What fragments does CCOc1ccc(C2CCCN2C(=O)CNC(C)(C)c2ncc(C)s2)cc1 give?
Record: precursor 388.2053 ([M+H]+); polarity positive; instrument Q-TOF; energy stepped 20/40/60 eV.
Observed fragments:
ABUNDANT, above 30% of base peak: [140.054 [C7H10NS+], 249.161 [C14H21N2O2+], 289.192 [C17H25N2O2+]]
LESS ABUNDANT, 5-30%: [127.087 [C6H11N2O+], 147.082 [C10H11O+], 175.113 [C12H15O+]]
LOW ABUNDANCE, below 5%: [70.066 [C4H8N+], 73.011, 91.055 [C7H7+], 100.022 [C4H6NS+], 107.050 [C7H7O+], 119.087 [C9H11+], 192.139 [C12H18NO+], 388.206 [C21H30N3O2S+]]
